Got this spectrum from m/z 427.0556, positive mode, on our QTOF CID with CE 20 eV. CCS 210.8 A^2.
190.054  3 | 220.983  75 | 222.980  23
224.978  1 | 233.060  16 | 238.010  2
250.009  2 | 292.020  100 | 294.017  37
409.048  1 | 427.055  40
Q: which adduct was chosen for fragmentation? [M+H]+. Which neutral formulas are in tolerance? C16H20Cl2O9 (-0.3 ppm), C18H19ClN2O4S2 (+2.0 ppm), C13H12Cl2F4N8 (-3.5 ppm), C17H15ClN2O9 (+4.0 ppm), C15H20Cl2F4O3S (+8.7 ppm); 324 CHNOPSFCl formulas within 10 ppm. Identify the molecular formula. C18H19ClN2O4S2. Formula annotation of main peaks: 292.020 C14H11ClNO2S+, 220.983 C11H6ClOS+. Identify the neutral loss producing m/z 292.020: C4H9NO2S. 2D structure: C1CC(NC(=O)CCNC(=O)c2ccc(-c3ccc(Cl)cc3)s2)CS1(=O)=O.
